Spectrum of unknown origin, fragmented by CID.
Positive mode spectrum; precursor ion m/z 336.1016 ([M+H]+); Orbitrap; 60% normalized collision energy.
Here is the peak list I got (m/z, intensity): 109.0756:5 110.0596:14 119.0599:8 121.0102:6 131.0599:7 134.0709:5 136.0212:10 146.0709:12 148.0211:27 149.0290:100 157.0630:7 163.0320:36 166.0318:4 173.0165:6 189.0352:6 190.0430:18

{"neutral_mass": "335.0953", "precursor_ion": "C16H14N7S+", "fragments": "190.0430 C9H8N3S+, 189.0352 C9H7N3S+, 173.0165 C9H5N2S+", "formula": "C16H13N7S", "rdbe": "14", "groups": "aniline nitrogen; benzene ring; pyridine; thiazole", "smiles": "Cc1cccnc1Nc1nc(-c2cccc(-n3cnnn3)c2)cs1"}
